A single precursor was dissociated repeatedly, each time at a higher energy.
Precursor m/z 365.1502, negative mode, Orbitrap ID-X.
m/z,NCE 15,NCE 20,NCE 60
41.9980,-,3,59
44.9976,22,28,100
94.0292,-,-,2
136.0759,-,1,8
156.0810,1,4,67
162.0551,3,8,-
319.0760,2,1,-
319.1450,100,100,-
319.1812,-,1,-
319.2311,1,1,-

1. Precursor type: [M+HCOO]-
2. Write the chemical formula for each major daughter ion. 319.1450 C20H19N2O2-, 41.9980 CNO-
3. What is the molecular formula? C20H20N2O2
4. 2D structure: O=C(NCCc1ccc(O)cc1)C(c1ccccc1)n1cccc1
5. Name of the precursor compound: N-[2-(4-hydroxyphenyl)ethyl]-2-phenyl-2-(1H-pyrrol-1-yl)acetamide
